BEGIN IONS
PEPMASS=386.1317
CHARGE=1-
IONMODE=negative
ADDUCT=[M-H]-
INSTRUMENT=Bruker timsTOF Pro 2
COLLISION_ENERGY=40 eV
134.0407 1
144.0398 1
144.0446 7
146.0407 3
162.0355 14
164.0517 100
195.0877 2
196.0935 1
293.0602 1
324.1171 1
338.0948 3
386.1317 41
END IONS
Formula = C20H19F2N3O3
Smiles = O=C1CCc2cc(C(=O)Nc3cc(F)cc(N4CCOCC4)c3)c(F)cc2N1
